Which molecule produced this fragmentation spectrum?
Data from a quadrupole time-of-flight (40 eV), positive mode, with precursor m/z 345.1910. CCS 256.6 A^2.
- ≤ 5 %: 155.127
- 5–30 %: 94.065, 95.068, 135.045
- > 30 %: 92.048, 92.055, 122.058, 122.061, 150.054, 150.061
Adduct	[M+H]+
Formula	C18H24N4O3
Smiles	Cc1nc(C2(NC(=O)Cn3cccc(C)c3=O)CCCCCC2)no1
